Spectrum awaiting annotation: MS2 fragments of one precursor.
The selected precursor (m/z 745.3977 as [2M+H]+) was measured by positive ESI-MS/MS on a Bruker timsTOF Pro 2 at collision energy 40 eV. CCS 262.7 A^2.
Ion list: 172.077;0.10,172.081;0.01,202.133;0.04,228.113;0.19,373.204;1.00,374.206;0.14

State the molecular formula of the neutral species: C23H24N4O
Report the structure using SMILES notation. Cc1ccc2[nH]c(C(=O)N3CCC(c4c[nH]c5ncccc45)CC3)cc2c1C
